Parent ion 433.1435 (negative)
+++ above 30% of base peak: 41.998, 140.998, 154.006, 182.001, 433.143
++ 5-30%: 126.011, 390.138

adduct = [M-H]-
candidate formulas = C18H23F4N4O2P (+3.0 ppm), C21H24ClFN4O3 (-3.0 ppm), C18H28Cl2N4O4 (+4.6 ppm); 109 CHNOPSFCl formulas within 5 ppm
formula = C21H24ClFN4O3
fragments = 390.138 C20H22ClFN3O2-, 41.998 CNO-
neutral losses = CHNO (isocyanic acid) to 390.138
rdbe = 11
smiles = c1cc(F)ccc1CN1CCN(C(=O)COc2ccc(Cl)cc2NC(N)=O)C(C)C1
instrument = Orbitrap ID-X
collision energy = stepped or merged NCE 15/20/60
